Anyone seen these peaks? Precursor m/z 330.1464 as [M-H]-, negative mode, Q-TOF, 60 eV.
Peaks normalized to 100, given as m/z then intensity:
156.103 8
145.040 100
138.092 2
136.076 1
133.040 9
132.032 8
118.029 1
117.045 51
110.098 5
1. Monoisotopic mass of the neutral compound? 331.1532
2. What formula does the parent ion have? C17H20N3O4-
3. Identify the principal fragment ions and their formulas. 145.040 C8H5N2O-, 133.040 C7H5N2O-, 117.045 C7H5N2-
4. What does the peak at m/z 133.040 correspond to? C7H5N2O-
5. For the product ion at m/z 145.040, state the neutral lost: C9H15NO3
6. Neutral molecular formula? C17H21N3O4
7. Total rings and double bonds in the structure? 9
8. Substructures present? carboxylic acid, amide, benzene ring, piperidine, imidazole
9. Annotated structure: O=C(O)CCC1CCCCN1C(=O)Cn1c(=O)[nH]c2ccccc21
